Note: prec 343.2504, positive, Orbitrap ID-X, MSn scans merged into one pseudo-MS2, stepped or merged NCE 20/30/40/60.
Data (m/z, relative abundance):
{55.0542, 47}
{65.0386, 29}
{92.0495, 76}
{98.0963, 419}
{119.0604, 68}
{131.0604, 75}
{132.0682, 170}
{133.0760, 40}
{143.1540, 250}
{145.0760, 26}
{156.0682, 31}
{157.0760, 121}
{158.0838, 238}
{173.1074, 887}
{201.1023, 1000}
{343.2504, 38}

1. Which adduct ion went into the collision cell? [M+H]+
2. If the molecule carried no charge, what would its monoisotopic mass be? 342.2420
3. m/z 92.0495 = C6H6N+
4. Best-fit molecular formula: C20H30N4O
5. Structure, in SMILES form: CN(C)CC1CCN(C(=O)C(C)(C)Cc2nc3ccccc3[nH]2)CC1
